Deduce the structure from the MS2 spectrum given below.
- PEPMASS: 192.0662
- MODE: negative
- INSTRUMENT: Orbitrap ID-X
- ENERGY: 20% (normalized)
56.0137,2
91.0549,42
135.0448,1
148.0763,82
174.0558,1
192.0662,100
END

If [M-H]- is correct, the neutral compound is 192.0662 + 1.0073 = 193.0735 Da.
Candidates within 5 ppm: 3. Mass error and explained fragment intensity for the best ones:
C8H13F2NS -1.0 ppm, 33%
C10H11NO3 -2.2 ppm, 100%
C5H12ClN5O +2.3 ppm, 3%
m/z 148.0763 is explained by C10H11NO3 as C9H10NO-; no subformula of C8H13F2NS matches it.
Result: C10H11NO3 explains the most MS/MS signal at -2.2 ppm, RDBE 6.
Major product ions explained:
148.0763 C9H10NO-, loss of carbon dioxide (CO2)
91.0549 C7H7-, loss of C3H3NO3
Class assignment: Benzene and substituted derivatives / Benzoic acids and derivatives
On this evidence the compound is 2-Methylhippuric acid (C10H11NO3), SMILES Cc1ccccc1C(=O)NCC(=O)O.
